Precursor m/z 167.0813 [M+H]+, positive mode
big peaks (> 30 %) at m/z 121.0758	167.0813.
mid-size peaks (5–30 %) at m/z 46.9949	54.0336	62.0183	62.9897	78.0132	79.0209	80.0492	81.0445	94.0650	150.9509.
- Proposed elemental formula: C8H10N2O2
- Annotation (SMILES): C1CC1c1ccn(CC(=O)O)n1
- Which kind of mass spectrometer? Orbitrap ID-X
- CE: NCE 20/30/60 merged
